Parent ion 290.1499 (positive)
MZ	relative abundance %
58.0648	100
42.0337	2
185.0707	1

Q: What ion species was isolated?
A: [M+H]+
Q: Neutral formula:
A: C15H19N3O3
Q: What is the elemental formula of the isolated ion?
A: C15H20N3O3+
Q: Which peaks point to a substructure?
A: 58.0648 = dimethyliminium
Q: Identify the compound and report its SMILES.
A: COC(=O)c1c(NC(=O)CN(C)C)c2ccccc2n1C
Q: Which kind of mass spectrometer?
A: Orbitrap ID-X
Q: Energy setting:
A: 60% (normalized)
